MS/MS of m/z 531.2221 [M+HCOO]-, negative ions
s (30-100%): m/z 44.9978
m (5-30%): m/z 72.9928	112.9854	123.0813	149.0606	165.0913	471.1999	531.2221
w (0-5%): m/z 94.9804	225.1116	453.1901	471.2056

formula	C27H34O8
fragments	471.1999 C26H31O8-, 149.0606 C9H9O2-, 123.0813 C8H11O-, 72.9928 C2HO3-, 44.9978 CHO2-
class	Prenol lipids / Triterpenoids
np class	Terpenoids; Triterpenoids
name	Methyl 6-hydroxyangolensate
smiles	C=C1C2CCC3(C)C(c4ccoc4)OC(=O)CC13OC1CC(=O)C(C)(C)C(C(O)C(=O)OC)C12C
main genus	Khaya
instrument	Orbitrap ID-X, MSn scans merged into one pseudo-MS2
collision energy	stepped or merged NCE 15/20/40/60
